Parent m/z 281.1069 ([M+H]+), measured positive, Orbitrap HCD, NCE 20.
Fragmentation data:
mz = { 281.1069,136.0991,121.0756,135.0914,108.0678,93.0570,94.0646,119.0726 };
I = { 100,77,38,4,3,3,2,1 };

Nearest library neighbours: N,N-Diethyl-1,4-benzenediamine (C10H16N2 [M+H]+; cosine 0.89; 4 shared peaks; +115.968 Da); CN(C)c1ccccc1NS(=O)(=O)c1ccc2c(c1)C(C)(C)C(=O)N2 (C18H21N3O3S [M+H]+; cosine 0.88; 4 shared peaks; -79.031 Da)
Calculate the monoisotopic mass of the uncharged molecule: 280.0994
Which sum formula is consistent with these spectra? C12H16N4O2S
Major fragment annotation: 136.0991 C8H12N2+, 135.0914 C8H11N2+, 121.0756 C7H9N2+
What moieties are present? sulfonamide; pyridine; pyrazole
Tentative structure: c1cc(S(=O)(=O)N(CC)c2cccnc2C)n(C)n1
